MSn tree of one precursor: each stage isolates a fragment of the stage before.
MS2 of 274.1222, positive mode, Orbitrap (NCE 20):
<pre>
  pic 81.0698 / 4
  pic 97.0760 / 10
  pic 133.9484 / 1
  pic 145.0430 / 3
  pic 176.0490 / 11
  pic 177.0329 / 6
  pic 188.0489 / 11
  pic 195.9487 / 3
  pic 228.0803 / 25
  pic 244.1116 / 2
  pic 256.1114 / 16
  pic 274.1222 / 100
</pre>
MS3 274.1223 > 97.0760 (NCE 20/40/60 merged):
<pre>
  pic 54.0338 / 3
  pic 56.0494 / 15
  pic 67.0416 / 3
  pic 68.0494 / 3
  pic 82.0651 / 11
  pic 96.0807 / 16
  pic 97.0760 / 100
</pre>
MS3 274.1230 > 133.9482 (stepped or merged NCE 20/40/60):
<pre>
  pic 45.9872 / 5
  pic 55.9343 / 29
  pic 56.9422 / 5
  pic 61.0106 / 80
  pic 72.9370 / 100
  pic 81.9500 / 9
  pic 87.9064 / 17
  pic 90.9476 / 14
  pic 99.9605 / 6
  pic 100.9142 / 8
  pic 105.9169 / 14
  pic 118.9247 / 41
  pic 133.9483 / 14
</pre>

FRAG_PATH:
C11H20N3O3S+ -(C6H11NO3S)-> C5H9N2+
{"adduct": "[M+H]+", "formula": "C11H19N3O3S", "smiles": "Cc1nc(S(=O)(=O)N2CCCC2CCO)cn1C"}
